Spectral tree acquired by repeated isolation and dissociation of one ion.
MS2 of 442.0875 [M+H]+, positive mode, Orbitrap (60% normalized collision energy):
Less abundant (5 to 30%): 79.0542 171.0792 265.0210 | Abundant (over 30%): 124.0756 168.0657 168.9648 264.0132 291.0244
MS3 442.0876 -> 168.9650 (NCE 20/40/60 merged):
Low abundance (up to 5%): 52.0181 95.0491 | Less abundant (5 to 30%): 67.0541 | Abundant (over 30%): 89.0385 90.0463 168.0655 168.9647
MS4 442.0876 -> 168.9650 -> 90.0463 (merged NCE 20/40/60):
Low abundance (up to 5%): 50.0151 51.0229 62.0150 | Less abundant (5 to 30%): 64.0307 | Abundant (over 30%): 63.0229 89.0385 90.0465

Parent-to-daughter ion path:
C20H21BrN5O2+ -(C13H15N5O2)-> C7H6Br+ -(Br)-> C7H6+
{"formula": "C20H20BrN5O2", "smiles": "O=C(c1noc2c1CCCC2)N1CCn2c(Cc3cccc(Br)c3)nnc2C1"}
